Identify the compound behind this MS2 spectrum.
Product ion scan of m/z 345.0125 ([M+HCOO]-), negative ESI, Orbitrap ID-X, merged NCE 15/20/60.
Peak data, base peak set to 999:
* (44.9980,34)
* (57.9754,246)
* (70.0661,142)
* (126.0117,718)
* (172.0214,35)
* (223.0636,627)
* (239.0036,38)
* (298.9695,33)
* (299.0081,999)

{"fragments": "299.0081 C12H12ClN2OS2-, 239.0036 C10H8ClN2OS-, 126.0117 C6H5ClN-, 57.9754 CNS-", "neutral_losses": "CH2O2 (formic acid from the adduct) to 299.0081", "formula": "C12H13ClN2OS2", "groups": "amide; thioether; benzene ring; aryl chloride", "smiles": "O=C(CCSC1=NCCS1)Nc1ccc(Cl)cc1"}
